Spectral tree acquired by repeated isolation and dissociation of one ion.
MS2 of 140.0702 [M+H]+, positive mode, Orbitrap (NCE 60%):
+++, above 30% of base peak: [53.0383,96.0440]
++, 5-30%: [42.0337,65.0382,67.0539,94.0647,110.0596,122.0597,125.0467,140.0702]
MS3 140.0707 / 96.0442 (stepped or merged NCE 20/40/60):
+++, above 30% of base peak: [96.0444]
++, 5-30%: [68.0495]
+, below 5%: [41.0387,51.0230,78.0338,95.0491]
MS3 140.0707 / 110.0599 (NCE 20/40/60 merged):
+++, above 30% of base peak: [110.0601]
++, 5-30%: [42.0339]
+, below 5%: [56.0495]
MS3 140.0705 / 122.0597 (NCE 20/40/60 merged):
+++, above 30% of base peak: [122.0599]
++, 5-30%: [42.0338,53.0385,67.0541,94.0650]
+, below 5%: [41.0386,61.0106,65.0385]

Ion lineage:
C7H10NO2+, minus C2H4O gives C5H6NO+
C7H10NO2+, minus CH2O gives C6H8NO+
C7H10NO2+, minus H2O gives C7H8NO+
Molecular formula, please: C7H9NO2. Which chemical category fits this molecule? Organoheterocyclic compounds > Pyridines and derivatives > Methylpyridines. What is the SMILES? Cc1c(O)c(=O)ccn1C. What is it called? deferiprone.
